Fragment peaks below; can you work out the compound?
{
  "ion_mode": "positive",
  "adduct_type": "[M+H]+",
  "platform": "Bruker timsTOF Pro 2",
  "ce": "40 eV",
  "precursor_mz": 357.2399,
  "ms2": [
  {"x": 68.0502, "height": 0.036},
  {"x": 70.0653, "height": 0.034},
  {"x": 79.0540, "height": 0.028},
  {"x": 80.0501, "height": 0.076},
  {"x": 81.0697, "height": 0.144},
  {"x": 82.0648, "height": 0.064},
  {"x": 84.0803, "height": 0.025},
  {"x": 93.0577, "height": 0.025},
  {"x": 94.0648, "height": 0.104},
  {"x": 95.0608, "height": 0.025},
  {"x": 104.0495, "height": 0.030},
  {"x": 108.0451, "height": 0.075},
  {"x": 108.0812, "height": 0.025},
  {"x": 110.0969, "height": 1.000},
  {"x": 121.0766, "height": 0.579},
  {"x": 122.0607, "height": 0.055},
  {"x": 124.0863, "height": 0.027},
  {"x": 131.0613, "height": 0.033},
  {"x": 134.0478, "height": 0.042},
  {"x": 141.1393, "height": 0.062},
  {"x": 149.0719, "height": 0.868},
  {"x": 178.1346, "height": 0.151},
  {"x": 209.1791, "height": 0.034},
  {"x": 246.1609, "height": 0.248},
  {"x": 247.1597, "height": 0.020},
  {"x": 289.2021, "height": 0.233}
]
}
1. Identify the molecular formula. C19H28N6O
2. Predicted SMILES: CN(C(=O)C1CC1c1cnn(C)c1)C1CCN(CCn2cccn2)CC1
